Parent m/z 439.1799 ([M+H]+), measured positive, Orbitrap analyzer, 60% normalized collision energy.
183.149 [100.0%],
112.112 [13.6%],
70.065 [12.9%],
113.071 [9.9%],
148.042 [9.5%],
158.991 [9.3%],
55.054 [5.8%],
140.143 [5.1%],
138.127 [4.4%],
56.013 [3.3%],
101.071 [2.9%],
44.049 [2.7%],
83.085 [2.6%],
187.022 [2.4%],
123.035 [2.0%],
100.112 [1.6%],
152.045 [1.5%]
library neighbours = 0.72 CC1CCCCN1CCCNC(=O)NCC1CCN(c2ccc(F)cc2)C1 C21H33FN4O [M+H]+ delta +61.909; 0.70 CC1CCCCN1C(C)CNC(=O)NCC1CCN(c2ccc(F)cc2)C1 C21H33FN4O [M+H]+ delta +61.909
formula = C20H27FN4O4S
smiles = CC1CCCN(CCCNC(=O)c2nc(CCS(=O)(=O)c3ccc(F)cc3)no2)C1
name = 3-[2-(4-FLUOROBENZENESULFONYL)ETHYL]-N-[3-(3-METHYLPIPERIDIN-1-YL)PROPYL]-1,2,4-OXADIAZOLE-5-CARBOXAMIDE
